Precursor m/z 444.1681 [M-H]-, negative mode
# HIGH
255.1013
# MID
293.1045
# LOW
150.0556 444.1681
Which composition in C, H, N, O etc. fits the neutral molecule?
C24H23N5O4
What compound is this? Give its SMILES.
COc1ccc(-c2nnc(COc3ccc(NC(=O)c4n[nH]c5c4CCCC5)cc3)o2)cc1
Which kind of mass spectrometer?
Orbitrap ID-X
Which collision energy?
NCE 20%
